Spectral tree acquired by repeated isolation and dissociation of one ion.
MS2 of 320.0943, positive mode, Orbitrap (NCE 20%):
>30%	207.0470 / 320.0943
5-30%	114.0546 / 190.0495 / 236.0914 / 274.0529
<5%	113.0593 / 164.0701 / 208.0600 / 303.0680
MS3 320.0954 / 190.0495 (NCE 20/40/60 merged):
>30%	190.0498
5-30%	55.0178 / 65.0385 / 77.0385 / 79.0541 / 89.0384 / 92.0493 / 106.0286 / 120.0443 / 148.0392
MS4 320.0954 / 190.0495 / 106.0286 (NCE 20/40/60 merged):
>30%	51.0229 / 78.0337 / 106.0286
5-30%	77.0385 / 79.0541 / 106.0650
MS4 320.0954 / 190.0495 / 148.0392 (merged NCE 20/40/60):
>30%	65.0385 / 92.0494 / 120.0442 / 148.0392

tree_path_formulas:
C16H18NO4S+, minus C6H10OS gives C10H8NO3+, minus C4H4O2 gives C6H4NO+
C16H18NO4S+, minus C6H10OS gives C10H8NO3+, minus C2H2O gives C8H6NO2+
Precursor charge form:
[M+H]+
Neutral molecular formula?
C16H17NO4S
Putative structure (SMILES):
CCOC(=O)C1=C(N)OC2=C(C(=O)CCC2)C1c1cccs1
Give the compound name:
ethyl 2-amino-5-oxo-4-thiophen-2-yl-4,6,7,8-tetrahydrochromene-3-carboxylate
